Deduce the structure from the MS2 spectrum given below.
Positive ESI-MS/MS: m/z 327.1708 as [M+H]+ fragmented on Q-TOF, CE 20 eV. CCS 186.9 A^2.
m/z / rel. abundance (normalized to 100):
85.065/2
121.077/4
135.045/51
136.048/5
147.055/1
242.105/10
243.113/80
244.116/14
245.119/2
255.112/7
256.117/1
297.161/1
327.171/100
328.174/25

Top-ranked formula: C19H22N2O3
Top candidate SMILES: c1ccc(OC)c(C(=O)Nc2ccc(NC3CCOCC3)cc2)c1
